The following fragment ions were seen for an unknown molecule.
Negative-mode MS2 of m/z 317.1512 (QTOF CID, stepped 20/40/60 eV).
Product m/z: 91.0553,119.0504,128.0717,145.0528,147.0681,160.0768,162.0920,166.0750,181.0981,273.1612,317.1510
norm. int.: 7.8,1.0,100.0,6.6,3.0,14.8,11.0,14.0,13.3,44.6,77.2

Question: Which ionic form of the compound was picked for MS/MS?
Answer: [M-H]-
Question: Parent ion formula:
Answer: C17H21N2O4-
Question: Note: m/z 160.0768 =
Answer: C10H10NO-
Question: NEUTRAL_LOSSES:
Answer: CO2 (carbon dioxide) to 273.1612
Question: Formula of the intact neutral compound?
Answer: C17H22N2O4
Question: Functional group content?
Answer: carboxylic acid; amide; benzene ring; piperidine
Question: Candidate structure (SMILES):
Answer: Cc1ccc(C(=O)N(C)CC(=O)N2CCCC(C(=O)O)C2)cc1
Question: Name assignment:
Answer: 1-{2-[N-methyl-1-(4-methylphenyl)formamido]acetyl}piperidine-3-carboxylic acid
